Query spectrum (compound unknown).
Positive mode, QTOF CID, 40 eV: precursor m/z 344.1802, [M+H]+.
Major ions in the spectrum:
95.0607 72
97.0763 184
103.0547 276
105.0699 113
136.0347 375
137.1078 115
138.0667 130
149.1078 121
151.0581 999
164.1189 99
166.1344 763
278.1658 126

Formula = C19H25N3OS
Smiles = CSCC(C(=O)N1CCCC(c2cc(C)[nH]n2)C1)c1ccccc1
Name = 1-[3-(5-methyl-1H-pyrazol-3-yl)piperidin-1-yl]-3-(methylsulfanyl)-2-phenylpropan-1-one
